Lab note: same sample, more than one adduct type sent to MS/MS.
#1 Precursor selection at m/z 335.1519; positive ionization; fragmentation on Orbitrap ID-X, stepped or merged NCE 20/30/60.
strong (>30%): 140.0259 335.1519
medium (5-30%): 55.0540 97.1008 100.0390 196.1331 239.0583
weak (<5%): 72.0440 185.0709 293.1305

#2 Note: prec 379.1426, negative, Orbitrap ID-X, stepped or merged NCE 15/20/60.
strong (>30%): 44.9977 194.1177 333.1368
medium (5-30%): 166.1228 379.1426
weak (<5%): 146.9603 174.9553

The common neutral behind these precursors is 334.1446 from 335.1519 as [M+H]+; 334.1444 from 379.1426 as [M+HCOO]-.
1. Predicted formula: C18H23ClN2O2
2. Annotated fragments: from the [M+H]+ precursor, 239.0583 C11H12ClN2O2+; 196.1331 C11H18NO2+; 140.0259 C7H7ClN+; 100.0390 C4H6NO2+; 55.0540 C4H7+
3. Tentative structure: N1(c2ccc(Cl)cc2)CC(C(=O)NC2CCC(C)CC2)CC1=O
